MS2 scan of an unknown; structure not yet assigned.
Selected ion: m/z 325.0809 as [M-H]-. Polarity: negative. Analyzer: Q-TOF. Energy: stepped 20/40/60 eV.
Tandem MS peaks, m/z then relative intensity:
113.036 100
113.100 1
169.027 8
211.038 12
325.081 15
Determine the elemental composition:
C15H13F3N2O3
SMILES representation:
CNC(=O)CNC(=O)c1ccc(-c2cccc(C(F)(F)F)c2)o1
What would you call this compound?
N-methyl-2-({5-[3-(trifluoromethyl)phenyl]furan-2-yl}formamido)acetamide
